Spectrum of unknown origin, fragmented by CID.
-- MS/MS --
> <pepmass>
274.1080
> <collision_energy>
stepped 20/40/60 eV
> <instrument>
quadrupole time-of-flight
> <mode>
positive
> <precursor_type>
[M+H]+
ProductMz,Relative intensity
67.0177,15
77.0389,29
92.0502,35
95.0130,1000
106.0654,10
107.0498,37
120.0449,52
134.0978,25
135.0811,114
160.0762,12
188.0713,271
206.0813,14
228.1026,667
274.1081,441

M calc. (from [M+H]+): 274.1080 - 1.0073 = 273.1007 Da
Searched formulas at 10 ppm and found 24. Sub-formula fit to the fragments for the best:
C8H15N7O2S -0.3 ppm, 93%
C15H15NO4 +2.3 ppm, 99%
C10H16ClN5O2 +5.4 ppm, 98%
C9H16N5O3P +6.0 ppm, 100%
C8H12FN7O3 +7.9 ppm, 71%
Rather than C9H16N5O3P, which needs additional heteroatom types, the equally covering C15H15NO4 is selected (+2.3 ppm, RDBE 9).
Which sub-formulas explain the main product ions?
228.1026 C14H14NO2+, loss of formic acid (or H2O + CO) (CH2O2)
188.0713 C11H10NO2+, loss of C4H6O2
135.0811 C9H11O+, loss of C6H5NO3
120.0449 C7H6NO+, loss of C8H10O3
95.0130 C5H3O2+, loss of C10H13NO2
92.0502 C6H6N+, loss of C9H10O4
These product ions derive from CC(C)(C(=O)O)c1ccc(NC(=O)c2ccoc2)cc1, molecular formula C15H15NO4.
